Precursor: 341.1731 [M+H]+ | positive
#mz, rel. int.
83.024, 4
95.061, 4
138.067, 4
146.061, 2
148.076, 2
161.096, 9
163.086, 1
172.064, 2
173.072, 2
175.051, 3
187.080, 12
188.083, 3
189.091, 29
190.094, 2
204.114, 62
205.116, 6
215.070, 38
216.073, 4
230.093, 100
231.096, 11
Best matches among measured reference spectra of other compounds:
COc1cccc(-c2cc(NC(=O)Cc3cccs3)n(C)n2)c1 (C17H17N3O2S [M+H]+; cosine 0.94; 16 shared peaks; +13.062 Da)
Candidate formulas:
C9H22ClFN10O (+2.2 ppm), C17H20N6O2 (+3.1 ppm), C15H30FO3PS (+6.2 ppm), C16H27F3O2S (-7.5 ppm); 47 CHNOPSFCl formulas within 10 ppm
Suggest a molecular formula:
C17H20N6O2
Note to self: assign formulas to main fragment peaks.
230.093 C12H12N3O2+, 215.070 C9H7N6O+, 204.114 C11H14N3O+, 138.067 C6H8N3O+, 95.061 C5H7N2+
Compound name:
3-[3-(3-methoxyphenyl)-1-methyl-1H-pyrazol-5-yl]-1-[(1-methyl-1H-pyrazol-5-yl)methyl]urea
Proposed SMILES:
COc1cccc(-c2cc(NC(=O)NCc3ccnn3C)n(C)n2)c1
Instrument:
Bruker timsTOF Pro 2
Which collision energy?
40 eV
CCS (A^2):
187.5
